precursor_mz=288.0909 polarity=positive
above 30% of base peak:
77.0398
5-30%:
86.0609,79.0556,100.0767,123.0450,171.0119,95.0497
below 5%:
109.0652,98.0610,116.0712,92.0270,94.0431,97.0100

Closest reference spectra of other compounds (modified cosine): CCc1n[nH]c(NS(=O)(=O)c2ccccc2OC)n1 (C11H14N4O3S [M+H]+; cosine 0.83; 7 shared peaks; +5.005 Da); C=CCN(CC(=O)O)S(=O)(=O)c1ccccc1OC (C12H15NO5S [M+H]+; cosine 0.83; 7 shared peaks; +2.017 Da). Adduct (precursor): [M+H]+. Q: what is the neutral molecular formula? C12H17NO5S. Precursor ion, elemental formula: C12H18NO5S+. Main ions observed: 86.0609 C4H8NO+; 79.0556 C6H7+; 77.0398 C6H5+. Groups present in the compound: alcohol; methoxy; sulfonamide; benzene ring; morpholine. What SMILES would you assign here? COc1ccccc1S(=O)(=O)N1CCOCC1CO. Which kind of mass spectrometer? Bruker timsTOF Pro 2. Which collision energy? 40 eV.
